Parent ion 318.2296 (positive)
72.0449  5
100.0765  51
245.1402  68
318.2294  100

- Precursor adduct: [M+H]+
- Neutral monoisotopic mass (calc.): 317.2216
- Which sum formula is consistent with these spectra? C17H27N5O
- What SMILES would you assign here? c1(N2CCN(C(=O)N(CC)CC)CC2)ncc2c(n1)CCCC2
- Which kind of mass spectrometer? Bruker timsTOF Pro 2
- Collision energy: 20 eV
- Collision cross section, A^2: 171.6
